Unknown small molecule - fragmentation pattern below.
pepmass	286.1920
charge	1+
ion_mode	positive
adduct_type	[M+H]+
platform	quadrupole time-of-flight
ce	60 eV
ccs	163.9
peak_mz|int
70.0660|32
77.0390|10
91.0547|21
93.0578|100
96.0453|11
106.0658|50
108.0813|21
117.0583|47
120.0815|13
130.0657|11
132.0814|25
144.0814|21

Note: [M+H]+ assumed; M = 286.1920 - 1.0073 = 285.1847 Da.
For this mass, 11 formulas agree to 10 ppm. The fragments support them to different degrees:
C14H24FN3O2 -1.9 ppm, 71%
C17H23N3O +2.1 ppm, 100%
C10H20FN9 +7.6 ppm, 88%
Under C17H23N3O, m/z 96.0453 reads as C5H6NO+; under C10H20FN9 it has no valid formula.
Given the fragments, C17H23N3O is the most plausible formula (+2.1 ppm; RDBE 8).
Interpretation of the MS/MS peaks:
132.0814 C9H10N+, loss of C8H14N2O
117.0583 C8H7N+, loss of C9H17N2O
106.0658 C7H8N+, loss of C10H16N2O
93.0578 C6H7N+, loss of C11H17N2O
70.0660 C4H8N+, loss of C13H16N2O; pyrrolinium (proline/pyrrolidine immonium)
Observed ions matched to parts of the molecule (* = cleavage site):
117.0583 *C(*)N(C)c1ccccc1
106.0658 *N(C)c1ccccc1
93.0578 *N(*)c1ccccc1
70.0660 *C(C)(C)C#N
Identified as CN(c1ccccc1)C1CCN(C(=O)CC(C)(C)C#N)C1 (molecular formula C17H23N3O).
